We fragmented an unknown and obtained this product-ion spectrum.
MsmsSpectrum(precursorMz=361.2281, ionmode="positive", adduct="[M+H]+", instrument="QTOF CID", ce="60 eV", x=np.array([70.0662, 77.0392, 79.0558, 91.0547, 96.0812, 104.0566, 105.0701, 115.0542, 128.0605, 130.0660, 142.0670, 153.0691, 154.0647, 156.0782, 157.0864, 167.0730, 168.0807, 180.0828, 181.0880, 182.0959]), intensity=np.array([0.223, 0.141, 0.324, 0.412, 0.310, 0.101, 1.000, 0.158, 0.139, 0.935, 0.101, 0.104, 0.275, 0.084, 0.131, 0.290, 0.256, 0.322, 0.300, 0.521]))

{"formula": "C24H28N2O", "smiles": "CC(c1ccccc1)C(O)CN1CCC(c2ccnc3ccccc23)CC1"}
